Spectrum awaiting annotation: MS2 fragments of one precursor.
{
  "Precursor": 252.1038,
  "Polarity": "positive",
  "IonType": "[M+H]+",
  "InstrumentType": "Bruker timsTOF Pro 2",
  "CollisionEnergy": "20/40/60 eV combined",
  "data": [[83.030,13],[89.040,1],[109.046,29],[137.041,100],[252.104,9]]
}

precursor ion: C13H15FNO3+
formula: C13H14FNO3
rdbe: 7
smiles: Cc1ccc(C(=O)N2CCC(C(=O)O)C2)c(F)c1
